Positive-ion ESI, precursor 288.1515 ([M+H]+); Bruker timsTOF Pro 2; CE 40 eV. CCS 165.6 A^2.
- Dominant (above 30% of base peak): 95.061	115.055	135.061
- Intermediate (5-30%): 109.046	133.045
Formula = C16H18FN3O
Diagnostic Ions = 109.046 = fluorobenzyl
Groups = amide, benzene ring, imidazole, aryl fluoride
Smiles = CN(Cc1nccn1C)C(=O)C1(c2ccc(F)cc2)CC1
Name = 1-(4-fluorophenyl)-N-methyl-N-[(1-methyl-1H-imidazol-2-yl)methyl]cyclopropane-1-carboxamide
